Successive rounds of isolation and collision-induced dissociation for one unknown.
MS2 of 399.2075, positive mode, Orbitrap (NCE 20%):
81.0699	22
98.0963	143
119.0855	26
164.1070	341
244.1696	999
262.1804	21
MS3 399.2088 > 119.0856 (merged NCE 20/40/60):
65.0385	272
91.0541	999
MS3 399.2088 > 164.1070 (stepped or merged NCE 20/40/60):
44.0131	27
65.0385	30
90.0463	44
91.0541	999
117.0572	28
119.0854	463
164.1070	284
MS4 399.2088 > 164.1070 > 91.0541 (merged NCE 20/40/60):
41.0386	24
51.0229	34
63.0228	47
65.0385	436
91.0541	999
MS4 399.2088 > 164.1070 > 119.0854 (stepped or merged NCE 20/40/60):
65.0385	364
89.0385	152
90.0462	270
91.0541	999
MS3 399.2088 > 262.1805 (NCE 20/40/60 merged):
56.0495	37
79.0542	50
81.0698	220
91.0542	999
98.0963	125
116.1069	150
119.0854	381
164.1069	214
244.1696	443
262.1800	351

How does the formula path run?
C23H28FN2O3+ -(C14H17FN2O3)-> C9H11+
C23H28FN2O3+ -(C13H14FNO2)-> C10H14NO+ -(C3H7NO)-> C7H7+
C23H28FN2O3+ -(C13H14FNO2)-> C10H14NO+ -(CH3NO)-> C9H11+
C23H28FN2O3+ -(C7H4FNO)-> C16H24NO2+
adduct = [M+H]+
formula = C23H27FN2O3
smiles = CCC(C(=O)NC1CCCC(OC(=O)Nc2ccc(F)cc2)C1)c1ccccc1
